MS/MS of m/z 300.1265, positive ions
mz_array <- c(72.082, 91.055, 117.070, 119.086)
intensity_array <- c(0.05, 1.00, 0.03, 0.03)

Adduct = [M+H]+
Candidate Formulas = C14H21NO4S (+0.3 ppm), C15H14FN5O (+3.3 ppm), C9H16F3N5O3 (-4.3 ppm), C10H14F5N5 (+7.6 ppm); 29 CHNOPSFCl formulas within 10 ppm
Formula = C14H21NO4S
Smiles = CCCc1ccccc1S(=O)(=O)NC(C(=O)O)C(C)C
Name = (2R)-3-methyl-2-(2-propylbenzenesulfonamido)butanoic acid
Instrument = Bruker timsTOF Pro 2
Collision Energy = 40 eV
Ccs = 175.6
